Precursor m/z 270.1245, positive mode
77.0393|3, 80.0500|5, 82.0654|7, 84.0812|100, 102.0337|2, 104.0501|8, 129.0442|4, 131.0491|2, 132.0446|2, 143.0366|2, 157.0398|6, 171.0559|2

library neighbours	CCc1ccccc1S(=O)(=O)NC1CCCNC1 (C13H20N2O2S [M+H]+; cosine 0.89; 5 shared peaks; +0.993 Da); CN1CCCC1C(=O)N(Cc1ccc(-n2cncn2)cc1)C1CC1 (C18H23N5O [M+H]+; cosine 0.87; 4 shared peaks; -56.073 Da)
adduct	[M+H]+
formula	C15H15N3O2
fragments	157.0398 C9H5N2O+, 84.0812 C5H10N+, 82.0654 C5H8N+
smiles	c12ccccc1cc(-c1noc(C3CCCNC3)n1)o2
name	3-[3-(1-benzofuran-2-yl)-1,2,4-oxadiazol-5-yl]piperidine
instrument	Bruker timsTOF Pro 2
collision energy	60 eV
ccs	169.2
